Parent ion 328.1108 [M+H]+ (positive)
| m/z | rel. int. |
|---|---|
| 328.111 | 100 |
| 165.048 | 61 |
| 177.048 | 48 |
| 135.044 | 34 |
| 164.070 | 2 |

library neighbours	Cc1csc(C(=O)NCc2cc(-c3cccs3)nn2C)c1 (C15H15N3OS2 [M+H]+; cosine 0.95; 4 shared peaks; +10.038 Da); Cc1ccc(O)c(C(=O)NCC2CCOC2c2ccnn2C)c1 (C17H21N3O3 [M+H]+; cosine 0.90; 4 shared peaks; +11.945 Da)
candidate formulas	C14H21ClF3NS (0.0 ppm), C17H17N3O2S (-1.9 ppm), C12H17F4N3OS (+2.1 ppm), C9H19ClFN7OS (-2.8 ppm), C10H19F5NO3P (+3.8 ppm); 31 CHNOPSFCl formulas within 5 ppm
formula	C17H17N3O2S
fragments	177.048 C9H9N2S+, 165.048 C8H9N2S+, 135.044 C8H7O2+
diagnostic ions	135.044 = methylenedioxybenzyl or methoxybenzoyl
smiles	COc1ccccc1C(=O)NCc1cc(-c2cccs2)nn1C
instrument	Orbitrap ID-X
collision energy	NCE 20
